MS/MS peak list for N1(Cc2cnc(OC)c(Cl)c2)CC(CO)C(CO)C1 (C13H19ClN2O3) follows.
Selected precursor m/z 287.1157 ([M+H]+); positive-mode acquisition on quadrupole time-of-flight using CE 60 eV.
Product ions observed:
87.0000(999)
92.0497(41)
93.0578(39)
114.9950(80)
128.0267(83)
156.0216(119)
